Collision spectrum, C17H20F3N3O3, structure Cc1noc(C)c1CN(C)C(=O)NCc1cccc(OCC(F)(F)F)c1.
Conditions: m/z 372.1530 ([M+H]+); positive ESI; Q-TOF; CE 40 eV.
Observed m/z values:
s, >30%	189.0530 [C9H8F3O+]
m, 5-30%	68.0499 [C4H6N+] 82.0654 [C5H8N+] 110.0608
w, <5%	91.0547 [C7H7+] 98.0606 [C5H8NO+] 124.0763 126.0789 [C6H10N2O+] 263.1001 [C11H14F3N2O2+]
Collision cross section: 171.8
